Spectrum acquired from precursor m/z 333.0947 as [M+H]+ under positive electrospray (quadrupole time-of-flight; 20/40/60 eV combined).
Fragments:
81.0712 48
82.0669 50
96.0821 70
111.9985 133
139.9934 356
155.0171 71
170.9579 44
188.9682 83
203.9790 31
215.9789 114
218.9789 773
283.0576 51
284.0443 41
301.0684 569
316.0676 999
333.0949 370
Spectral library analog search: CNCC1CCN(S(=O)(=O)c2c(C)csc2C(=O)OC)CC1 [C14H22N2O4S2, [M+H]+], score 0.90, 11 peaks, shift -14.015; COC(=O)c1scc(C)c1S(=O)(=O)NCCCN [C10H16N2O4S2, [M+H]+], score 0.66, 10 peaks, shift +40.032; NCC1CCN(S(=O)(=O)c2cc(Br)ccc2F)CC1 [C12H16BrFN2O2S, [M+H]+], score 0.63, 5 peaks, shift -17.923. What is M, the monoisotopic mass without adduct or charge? 332.0864. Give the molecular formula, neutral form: C13H20N2O4S2. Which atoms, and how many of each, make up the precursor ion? C13H21N2O4S2+. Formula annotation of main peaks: 316.0676 C13H18NO4S2+; 301.0684 C12H17N2O3S2+; 218.9789 C7H7O4S2+; 215.9789 C7H6NO3S2+; 188.9682 C6H5O3S2+; 155.0171 C7H7O2S+; 139.9934 C6H4O2S+; 111.9985 C5H4OS+. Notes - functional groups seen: ester, methoxy, primary amine, sulfonamide, piperidine, thiophene. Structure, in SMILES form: COC(=O)c1scc(C)c1S(=O)(=O)N1CCC(CN)CC1.
